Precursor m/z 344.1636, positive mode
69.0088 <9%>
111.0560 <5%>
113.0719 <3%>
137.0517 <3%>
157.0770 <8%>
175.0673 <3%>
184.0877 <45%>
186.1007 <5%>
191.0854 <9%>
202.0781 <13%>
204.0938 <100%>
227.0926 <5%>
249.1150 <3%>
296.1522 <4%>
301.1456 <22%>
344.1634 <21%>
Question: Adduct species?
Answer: [M+H]+
Question: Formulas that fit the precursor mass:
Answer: C14H27ClFNO5 (+0.4 ppm), C18H21F4NO (+1.2 ppm), C16H18FN7O (+1.9 ppm), C13H28ClFN3O2P (-8.3 ppm), C9H23FN7O4P (+8.8 ppm); 51 CHNOPSFCl formulas within 10 ppm
Question: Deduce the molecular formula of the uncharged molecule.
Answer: C16H18FN7O
Question: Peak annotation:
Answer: 204.0938 C11H11FN3+, 202.0781 C11H9FN3+, 111.0560 C5H7N2O+, 69.0088 C2HN2O+
Question: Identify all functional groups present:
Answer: aniline nitrogen; benzene ring; aryl fluoride
Question: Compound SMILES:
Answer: n1nc(C2CC2)n(-c2cc(NCc3nc(CCC)no3)ccc2F)n1
Question: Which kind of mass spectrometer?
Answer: Bruker timsTOF Pro 2
Question: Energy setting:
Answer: 20 eV
Question: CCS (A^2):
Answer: 181.6
